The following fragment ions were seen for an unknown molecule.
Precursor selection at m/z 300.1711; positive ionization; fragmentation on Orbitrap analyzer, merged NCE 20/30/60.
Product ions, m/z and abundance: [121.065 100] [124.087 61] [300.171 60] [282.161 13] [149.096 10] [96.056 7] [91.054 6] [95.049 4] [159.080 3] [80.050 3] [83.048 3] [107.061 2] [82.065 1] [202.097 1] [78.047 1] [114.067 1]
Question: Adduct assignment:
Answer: [M+H]+
Question: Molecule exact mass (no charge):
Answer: 299.1634
Question: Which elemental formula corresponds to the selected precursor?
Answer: C17H22N3O2+
Question: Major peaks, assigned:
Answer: 282.161 C17H20N3O+; 124.087 C6H10N3+; 121.065 C8H9O+
Question: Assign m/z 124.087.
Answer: C6H10N3+
Question: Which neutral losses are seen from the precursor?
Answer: H2O (water) to 282.161
Question: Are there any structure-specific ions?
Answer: 121.065 = methoxybenzyl, 91.054 = benzyl/tropylium
Question: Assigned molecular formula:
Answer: C17H21N3O2
Question: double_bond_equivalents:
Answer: 9
Question: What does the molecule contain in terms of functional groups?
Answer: amide; methoxy; benzene ring; pyrazole
Question: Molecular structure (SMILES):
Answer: COc1ccc(CC(C)C(=O)Nc2cc(C3CC3)[nH]n2)cc1
